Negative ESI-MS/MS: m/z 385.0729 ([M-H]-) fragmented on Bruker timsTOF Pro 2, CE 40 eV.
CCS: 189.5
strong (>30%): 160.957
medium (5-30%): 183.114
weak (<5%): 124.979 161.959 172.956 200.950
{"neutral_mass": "386.0800", "candidate_formulas": "C14H23ClO8S (-0.1 ppm), C17H20Cl2N2O4 (+0.4 ppm), C15H16ClFN4O5 (+2.2 ppm), C9H16F6N6S2 (+5.1 ppm); 194 CHNOPSFCl formulas within 10 ppm", "formula": "C17H20Cl2N2O4", "precursor_ion": "C17H19Cl2N2O4-", "smiles": "c1(Cl)cc(Cl)ccc1OCC(=O)N1CCN(C(C(=O)O)C2CC2)CC1"}
